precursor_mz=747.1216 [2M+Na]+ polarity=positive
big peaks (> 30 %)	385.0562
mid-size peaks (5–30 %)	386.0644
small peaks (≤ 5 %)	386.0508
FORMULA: C13H13F3N4O3S
INSTRUMENT: Bruker timsTOF Pro 2
COLLISION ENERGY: 20/40/60 eV combined
CCS: 263.1
